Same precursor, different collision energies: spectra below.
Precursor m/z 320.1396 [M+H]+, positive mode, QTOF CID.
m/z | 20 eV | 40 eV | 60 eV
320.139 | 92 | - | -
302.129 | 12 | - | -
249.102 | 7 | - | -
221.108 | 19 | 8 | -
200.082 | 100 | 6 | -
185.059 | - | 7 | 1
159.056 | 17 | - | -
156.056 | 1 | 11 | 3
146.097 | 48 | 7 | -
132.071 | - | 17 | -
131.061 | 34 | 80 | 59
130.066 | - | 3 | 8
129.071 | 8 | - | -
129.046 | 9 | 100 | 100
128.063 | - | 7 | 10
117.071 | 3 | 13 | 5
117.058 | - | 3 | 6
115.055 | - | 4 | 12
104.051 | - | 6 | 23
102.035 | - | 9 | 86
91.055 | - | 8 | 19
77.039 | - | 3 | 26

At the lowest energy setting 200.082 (C11H10N3O+) is the base peak; at the highest, 129.046 (C8H5N2+) is.
1. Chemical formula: C19H17N3O2
2. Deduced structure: O=C(c1cnc2ccccc2n1)N1CCOC(c2ccccc2)C1
